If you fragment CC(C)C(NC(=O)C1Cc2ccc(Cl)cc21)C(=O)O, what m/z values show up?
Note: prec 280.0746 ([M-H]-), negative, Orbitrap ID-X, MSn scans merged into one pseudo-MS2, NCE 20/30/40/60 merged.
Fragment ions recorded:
mass/charge	RelativeIntensity	assignment
41.9981	486	CNO-
116.0715	1000	C5H10NO2-
137.0159	48	C8H6Cl-
139.0315	165	C8H8Cl-
153.0108	47	C8H6ClO-
165.0110	703	C9H6ClO-
193.0784	63
236.0843	218	C13H15ClNO-
280.0742	783	C14H15ClNO3-
